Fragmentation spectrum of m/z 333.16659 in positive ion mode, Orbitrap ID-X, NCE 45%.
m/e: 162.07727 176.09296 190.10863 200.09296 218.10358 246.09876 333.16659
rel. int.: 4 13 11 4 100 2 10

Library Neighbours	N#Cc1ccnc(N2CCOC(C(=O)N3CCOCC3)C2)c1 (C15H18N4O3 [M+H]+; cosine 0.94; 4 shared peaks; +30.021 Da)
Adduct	[M+H]+
Neutral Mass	332.1597
Formula	C15H20N6O3
Fragments	218.10358 C10H12N5O+, 200.09296 C10H10N5+, 190.10863 C9H12N5+, 176.09296 C8H10N5+, 162.07727 C7H8N5+
Smiles	C(=O)(C1CN(c2ncnc3c2ncn3C)CCO1)N1CCOCC1
